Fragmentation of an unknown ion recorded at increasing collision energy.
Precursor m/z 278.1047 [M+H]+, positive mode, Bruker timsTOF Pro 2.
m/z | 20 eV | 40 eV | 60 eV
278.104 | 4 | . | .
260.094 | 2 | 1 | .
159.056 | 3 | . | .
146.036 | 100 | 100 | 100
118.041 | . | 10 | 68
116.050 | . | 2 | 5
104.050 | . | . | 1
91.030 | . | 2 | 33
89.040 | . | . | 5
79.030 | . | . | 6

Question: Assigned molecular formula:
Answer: C15H11N5O
Question: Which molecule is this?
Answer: N-(1H-indol-5-yl)pyrazolo[1,5-a]pyrimidine-3-carboxamide
Question: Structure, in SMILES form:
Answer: O=C(Nc1ccc2[nH]ccc2c1)c1cnn2cccnc12
